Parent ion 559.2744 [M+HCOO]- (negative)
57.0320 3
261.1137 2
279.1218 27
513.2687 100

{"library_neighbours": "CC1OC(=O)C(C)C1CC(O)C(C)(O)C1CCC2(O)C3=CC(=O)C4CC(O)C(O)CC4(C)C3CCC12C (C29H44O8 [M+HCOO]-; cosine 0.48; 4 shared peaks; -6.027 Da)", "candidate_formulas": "C31H38N4OS (-0.8 ppm), C22H38N6O8 (+2.1 ppm), C26H42O10 (-3.1 ppm), C22H47ClN4O3S2 (-3.1 ppm); 101 CHNOPSFCl formulas within 5 ppm", "formula": "C26H42O10", "fragments": "513.2687 C26H41O10-, 279.1218 C15H19O5-", "neutral_losses": "CH2O2 (formic acid from the adduct) to 513.2687", "smiles": "OC1C(OCCC2(C)CCC34OC3(C2)C(O)CC2C(C)(C(=O)O)CCCC24C)OC(CO)C(O)C1O", "instrument": "Orbitrap ID-X", "collision_energy": "NCE 20%"}
